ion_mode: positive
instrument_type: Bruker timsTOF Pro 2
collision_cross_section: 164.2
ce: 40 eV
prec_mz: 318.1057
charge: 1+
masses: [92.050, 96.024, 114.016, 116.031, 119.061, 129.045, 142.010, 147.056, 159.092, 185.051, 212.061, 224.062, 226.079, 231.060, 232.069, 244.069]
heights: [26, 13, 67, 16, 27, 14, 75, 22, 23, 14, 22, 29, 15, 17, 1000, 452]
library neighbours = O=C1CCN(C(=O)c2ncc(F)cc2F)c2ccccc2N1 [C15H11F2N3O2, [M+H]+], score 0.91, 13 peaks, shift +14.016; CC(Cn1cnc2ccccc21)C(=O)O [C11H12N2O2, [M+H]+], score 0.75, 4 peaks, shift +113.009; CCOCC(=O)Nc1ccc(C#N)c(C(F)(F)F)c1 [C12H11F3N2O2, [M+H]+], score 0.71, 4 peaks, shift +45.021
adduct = [M+H]+
formula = C16H13F2N3O2
fragments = 244.069 C13H8F2N3+, 232.069 C12H8F2N3+, 142.010 C6H2F2NO+, 114.016 C5H2F2N+
smiles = CC1CN(C(=O)c2ncc(F)cc2F)c2ccccc2NC1=O
